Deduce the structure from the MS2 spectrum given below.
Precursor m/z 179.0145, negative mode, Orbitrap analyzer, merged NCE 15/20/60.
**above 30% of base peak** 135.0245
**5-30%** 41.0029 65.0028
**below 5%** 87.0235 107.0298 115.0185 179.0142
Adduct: [M-H]-
Neutral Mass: 180.0223
Precursor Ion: C9H4FO3-
Fragments: 135.0245 C8H4FO-; 115.0185 C8H3O-
Neutral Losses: CO2 (carbon dioxide) to 135.0245
Formula: C9H5FO3
Rdbe: 7
Groups: carboxylic acid; benzene ring; furan; aryl fluoride
Smiles: c12ccc(F)cc1occ2C(=O)O
